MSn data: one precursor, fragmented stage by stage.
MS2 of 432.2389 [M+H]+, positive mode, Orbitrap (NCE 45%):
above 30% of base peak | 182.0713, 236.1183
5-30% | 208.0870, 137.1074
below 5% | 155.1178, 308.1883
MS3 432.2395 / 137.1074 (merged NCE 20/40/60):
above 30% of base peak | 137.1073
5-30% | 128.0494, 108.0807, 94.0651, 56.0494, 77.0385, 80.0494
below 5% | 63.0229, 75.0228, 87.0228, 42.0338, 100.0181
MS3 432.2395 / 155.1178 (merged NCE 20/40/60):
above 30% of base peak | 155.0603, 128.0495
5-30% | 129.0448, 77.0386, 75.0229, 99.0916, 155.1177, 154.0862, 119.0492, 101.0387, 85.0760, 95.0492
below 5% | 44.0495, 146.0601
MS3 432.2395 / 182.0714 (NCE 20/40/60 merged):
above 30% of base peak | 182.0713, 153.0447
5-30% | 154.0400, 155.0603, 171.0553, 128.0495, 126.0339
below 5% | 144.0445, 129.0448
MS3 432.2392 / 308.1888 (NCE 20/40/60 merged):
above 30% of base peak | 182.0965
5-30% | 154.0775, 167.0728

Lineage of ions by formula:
C25H30N5O2+, minus C17H17N3O2 gives C8H13N2+
C25H30N5O2+, minus C17H15N3O gives C8H15N2O+
C25H30N5O2+, minus C14H22N2O2 gives C11H8N3+
formula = C25H29N5O2
smiles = CC(=O)N1CCN(CC#CCOC2CCN(c3nc4ccccc4cc3C#N)CC2)CC1
